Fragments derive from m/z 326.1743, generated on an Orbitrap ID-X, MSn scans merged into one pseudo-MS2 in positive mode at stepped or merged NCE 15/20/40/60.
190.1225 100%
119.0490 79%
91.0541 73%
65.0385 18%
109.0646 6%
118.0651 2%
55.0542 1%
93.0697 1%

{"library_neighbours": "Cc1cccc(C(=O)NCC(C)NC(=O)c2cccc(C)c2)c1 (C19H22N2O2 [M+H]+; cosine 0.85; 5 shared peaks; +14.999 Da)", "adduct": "[M+H]+", "neutral_mass": "325.1678", "formula": "C20H23NO3", "smiles": "c1(C(=O)NC(CC)COC(=O)c2ccccc2C)ccccc1C"}
